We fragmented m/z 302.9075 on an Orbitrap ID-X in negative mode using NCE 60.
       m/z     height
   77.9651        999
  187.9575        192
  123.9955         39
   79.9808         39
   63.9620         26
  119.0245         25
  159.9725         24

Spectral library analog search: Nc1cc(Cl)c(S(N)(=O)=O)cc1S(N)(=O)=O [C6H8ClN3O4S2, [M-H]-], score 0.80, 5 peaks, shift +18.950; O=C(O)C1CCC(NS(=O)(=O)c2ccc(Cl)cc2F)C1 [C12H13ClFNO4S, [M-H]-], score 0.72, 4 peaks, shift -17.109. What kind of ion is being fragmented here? [M-H]-. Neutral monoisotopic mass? 303.9146. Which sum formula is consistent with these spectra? C6H6Cl2N2O4S2. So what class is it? Benzenoids > Benzene and substituted derivatives > Benzenesulfonamides. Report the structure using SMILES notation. c1c(S(N)(=O)=O)cc(S(N)(=O)=O)c(Cl)c1Cl. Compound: dichlorphenamide.
